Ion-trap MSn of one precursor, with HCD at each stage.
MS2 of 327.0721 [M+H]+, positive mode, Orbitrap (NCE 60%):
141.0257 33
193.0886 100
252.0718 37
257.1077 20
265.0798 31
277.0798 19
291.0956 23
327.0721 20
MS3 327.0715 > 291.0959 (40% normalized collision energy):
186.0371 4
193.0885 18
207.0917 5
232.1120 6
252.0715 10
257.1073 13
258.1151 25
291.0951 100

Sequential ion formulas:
C18H16ClN2S+ -(ClH)-> C18H15N2S+
Formula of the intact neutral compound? C18H15ClN2S
Identify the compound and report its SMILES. ClC1CSc2nc(-c3ccccc3)c(-c3ccccc3)n2C1
